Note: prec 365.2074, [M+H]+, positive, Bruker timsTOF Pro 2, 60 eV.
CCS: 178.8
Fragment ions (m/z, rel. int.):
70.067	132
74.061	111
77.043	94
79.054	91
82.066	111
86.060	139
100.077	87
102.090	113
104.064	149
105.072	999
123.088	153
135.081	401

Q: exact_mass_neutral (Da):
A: 364.1998
Q: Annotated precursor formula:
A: C19H29N2O5+
Q: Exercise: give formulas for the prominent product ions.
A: 135.081 C9H11O+, 105.072 C8H9+, 104.064 C8H8+
Q: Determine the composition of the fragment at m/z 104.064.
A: C8H8+
Q: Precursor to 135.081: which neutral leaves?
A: C10H18N2O4
Q: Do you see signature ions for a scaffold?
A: 100.077 = methylene-morpholinium
Q: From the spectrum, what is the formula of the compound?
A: C19H28N2O5
Q: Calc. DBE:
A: 7
Q: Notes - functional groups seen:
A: carboxylic acid; amide; tertiary amine; benzene ring; morpholine
Q: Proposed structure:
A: Cc1ccc(OCCC(=O)N2CCOC(CN(C)CC(=O)O)C2)c(C)c1
Q: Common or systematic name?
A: 2-[({4-[3-(2,4-dimethylphenoxy)propanoyl]morpholin-2-yl}methyl)(methyl)amino]acetic acid
